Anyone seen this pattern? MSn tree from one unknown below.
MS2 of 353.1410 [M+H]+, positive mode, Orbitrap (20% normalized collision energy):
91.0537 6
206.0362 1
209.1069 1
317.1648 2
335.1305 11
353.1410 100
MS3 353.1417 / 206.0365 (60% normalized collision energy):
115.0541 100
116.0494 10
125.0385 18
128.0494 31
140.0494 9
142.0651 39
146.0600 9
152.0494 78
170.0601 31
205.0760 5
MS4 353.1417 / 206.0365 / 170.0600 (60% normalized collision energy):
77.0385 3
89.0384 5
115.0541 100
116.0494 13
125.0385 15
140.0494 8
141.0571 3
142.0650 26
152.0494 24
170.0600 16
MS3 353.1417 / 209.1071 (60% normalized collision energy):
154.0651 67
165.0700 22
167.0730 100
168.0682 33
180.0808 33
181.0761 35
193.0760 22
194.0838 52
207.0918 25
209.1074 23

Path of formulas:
C21H22ClN2O+, minus C10H13N gives C11H9ClNO+, minus ClH gives C11H8NO+
C21H22ClN2O+, minus C7H9ClO gives C14H13N2+
Question: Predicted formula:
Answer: C21H21ClN2O
Question: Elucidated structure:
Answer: OC1(c2cc3ccccc3nc2Cl)CCN(Cc2ccccc2)CC1
